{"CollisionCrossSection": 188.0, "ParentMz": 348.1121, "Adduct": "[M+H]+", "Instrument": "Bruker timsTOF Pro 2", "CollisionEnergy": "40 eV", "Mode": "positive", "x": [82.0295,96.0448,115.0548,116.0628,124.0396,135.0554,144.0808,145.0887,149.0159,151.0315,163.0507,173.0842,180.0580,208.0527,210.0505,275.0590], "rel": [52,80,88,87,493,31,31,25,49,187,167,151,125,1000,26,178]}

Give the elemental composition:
C17H18ClN3O3
Ion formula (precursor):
C17H19ClN3O3+
What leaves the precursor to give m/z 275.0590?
C3H7NO
Translate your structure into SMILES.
Cc1nc(C(=O)NC2CC(=O)N(C)C2c2ccc(Cl)cc2)c(C)o1
